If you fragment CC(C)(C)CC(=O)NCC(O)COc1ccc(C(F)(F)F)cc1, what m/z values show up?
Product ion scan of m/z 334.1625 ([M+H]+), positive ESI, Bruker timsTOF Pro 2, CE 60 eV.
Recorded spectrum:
strong (>30%): 127.0358 133.0454 145.0265
medium (5-30%): 147.0421 153.0520 175.0366
weak (<5%): 95.0297 173.0562
